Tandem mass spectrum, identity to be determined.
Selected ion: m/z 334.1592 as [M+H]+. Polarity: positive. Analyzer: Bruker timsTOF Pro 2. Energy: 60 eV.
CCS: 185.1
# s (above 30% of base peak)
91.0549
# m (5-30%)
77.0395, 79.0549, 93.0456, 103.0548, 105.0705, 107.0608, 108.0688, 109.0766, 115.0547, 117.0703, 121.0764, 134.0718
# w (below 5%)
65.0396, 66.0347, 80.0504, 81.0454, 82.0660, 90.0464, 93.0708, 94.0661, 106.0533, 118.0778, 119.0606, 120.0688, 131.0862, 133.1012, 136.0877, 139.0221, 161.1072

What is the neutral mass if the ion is [M+H]+? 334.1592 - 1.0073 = 333.1519 Da.
Mass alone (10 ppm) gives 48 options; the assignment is C17H23N3O2S, error +2.5 ppm, RDBE 8.
Main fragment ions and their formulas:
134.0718 C7H8N3+, loss of C10H16O2S
121.0764 C7H9N2+, loss of C10H15NO2S
117.0703 C9H9+, loss of C8H15N3O2S
109.0766 C6H9N2+, loss of C11H15NO2S
93.0456 C5H5N2+, loss of C12H19NO2S
91.0549 C7H7+, loss of C10H17N3O2S; benzyl/tropylium
77.0395 C6H5+, loss of C11H19N3O2S; phenyl
Structural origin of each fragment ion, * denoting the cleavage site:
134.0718 *NCCc1nccnc1C
121.0764 *CCc1nccnc1C
109.0766 *Cc1nccnc1C
93.0456 *c1nccnc1C
Record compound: 4-(2-methylpropyl)-N-[2-(3-methylpyrazin-2-yl)ethyl]benzene-1-sulfonamide [C17H23N3O2S] Cc1nccnc1CCNS(=O)(=O)c1ccc(CC(C)C)cc1
